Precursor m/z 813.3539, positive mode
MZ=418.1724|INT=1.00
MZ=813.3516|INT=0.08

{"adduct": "[2M+Na]+", "neutral_mass": "395.1821", "formula": "C20H24F3N3O2", "instrument": "Bruker timsTOF Pro 2", "collision_energy": "20 eV", "ccs": "279.5"}
